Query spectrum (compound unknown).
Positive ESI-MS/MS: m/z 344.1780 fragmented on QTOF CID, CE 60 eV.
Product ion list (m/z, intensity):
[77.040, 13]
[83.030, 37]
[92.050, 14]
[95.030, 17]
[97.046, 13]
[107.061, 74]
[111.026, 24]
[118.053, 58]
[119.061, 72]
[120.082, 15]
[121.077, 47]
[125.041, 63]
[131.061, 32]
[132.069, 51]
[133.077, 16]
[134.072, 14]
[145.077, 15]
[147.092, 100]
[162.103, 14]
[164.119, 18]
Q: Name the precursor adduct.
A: [M+H]+
Q: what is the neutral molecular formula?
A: C19H22FN3O2
Q: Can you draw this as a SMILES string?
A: C1CC(c2ccncn2)CCN1C(=O)C(CC)Oc1ccccc1F
